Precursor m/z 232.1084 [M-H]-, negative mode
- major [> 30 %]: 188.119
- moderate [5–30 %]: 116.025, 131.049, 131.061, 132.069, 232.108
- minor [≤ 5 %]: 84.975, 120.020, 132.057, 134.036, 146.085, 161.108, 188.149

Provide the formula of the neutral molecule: C12H15N3O2. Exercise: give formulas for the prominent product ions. 188.119 C11H14N3-, 134.036 C6H4N3O-, 131.049 C7H5N3-, 116.025 C6H2N3-. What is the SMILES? C(=O)(O)c1cc(C)nc2c1cnn2C(C)CC. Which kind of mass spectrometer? Orbitrap ID-X. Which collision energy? merged NCE 15/20/30/60.
